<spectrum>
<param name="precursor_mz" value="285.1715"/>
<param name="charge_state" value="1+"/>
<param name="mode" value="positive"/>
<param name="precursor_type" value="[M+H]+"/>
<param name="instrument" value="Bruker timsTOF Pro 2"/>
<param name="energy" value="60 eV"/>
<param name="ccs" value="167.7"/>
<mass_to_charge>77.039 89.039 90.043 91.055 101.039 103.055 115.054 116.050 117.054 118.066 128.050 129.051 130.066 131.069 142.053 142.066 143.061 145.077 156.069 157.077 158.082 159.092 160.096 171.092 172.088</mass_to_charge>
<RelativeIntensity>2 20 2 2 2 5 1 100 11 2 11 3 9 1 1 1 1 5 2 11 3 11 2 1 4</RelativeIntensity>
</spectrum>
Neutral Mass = 284.1637
Diagnostic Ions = 77.039 = phenyl
Formula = C16H20N4O
Groups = amide; tertiary amine; benzene ring; pyrimidine
Name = N-cyclopropyl-2-{methyl[(4-methylquinazolin-2-yl)methyl]amino}acetamide
Smiles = c1(CN(C)CC(=O)NC2CC2)nc(C)c2ccccc2n1
